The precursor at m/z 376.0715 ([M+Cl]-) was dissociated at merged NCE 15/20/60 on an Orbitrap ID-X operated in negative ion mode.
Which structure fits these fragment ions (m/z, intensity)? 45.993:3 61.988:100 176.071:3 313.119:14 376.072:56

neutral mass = 341.1021
candidate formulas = C12H18F3N3O3S (0.0 ppm), C10H20F5N3S2 (+0.6 ppm), C20H14F3NO (-1.9 ppm), C16H20ClNO5 (-2.6 ppm); 34 CHNOPSFCl formulas within 5 ppm
formula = C12H18F3N3O3S
smiles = Cn1ncc(S(=O)(=O)N2CCCC(O)(C(F)(F)F)CC2)c1C
